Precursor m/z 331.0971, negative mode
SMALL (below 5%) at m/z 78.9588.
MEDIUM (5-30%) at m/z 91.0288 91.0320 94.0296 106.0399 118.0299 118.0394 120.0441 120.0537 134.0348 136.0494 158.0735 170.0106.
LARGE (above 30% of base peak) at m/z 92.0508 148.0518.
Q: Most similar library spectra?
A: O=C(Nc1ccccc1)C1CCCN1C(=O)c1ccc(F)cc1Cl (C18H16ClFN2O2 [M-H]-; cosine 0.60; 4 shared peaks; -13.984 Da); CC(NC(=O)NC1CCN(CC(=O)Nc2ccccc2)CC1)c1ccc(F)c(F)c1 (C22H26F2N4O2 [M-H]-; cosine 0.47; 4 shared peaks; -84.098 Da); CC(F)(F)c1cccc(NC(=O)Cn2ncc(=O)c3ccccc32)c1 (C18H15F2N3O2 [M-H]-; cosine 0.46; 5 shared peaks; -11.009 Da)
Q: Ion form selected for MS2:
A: [M-H]-
Q: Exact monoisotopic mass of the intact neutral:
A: 332.1040
Q: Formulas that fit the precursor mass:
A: C19H18F2OS (-0.8 ppm), C16H17ClN4O2 (+1.1 ppm), C12H18FN4O4P (-1.8 ppm), C11H25O7PS (-4.5 ppm), C14H16ClF3N4 (+8.5 ppm); 82 CHNOPSFCl formulas within 10 ppm
Q: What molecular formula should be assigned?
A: C16H17ClN4O2
Q: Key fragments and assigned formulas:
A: 148.0518 C7H6N3O-, 118.0394 C6H4N3-, 92.0508 C6H6N-
Q: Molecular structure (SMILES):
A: O=C(Nc1ccccc1)C1CCN(c2cn[nH]c(=O)c2Cl)CC1
Q: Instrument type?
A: Bruker timsTOF Pro 2
Q: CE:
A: 60 eV
Q: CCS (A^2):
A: 180.2
